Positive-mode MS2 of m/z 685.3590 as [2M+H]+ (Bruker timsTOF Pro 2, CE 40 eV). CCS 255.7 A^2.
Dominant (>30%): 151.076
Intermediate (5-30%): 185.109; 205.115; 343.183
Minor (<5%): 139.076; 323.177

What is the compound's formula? C17H24F2N2O3
In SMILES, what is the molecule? COc1ccc(CNC(=O)NCC2CCC(F)(F)CC2)cc1OC
Common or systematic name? 1-[(4,4-difluorocyclohexyl)methyl]-3-[(3,4-dimethoxyphenyl)methyl]urea
